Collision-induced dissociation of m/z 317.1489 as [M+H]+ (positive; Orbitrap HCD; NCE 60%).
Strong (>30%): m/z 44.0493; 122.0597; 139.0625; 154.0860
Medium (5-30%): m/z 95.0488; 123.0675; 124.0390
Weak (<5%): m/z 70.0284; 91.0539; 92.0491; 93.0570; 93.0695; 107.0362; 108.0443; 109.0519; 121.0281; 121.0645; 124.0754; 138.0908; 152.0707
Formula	C17H20N2O4
Smiles	c1ccc(OCCNC(=O)Nc2ccc(OC)cc2OC)cc1
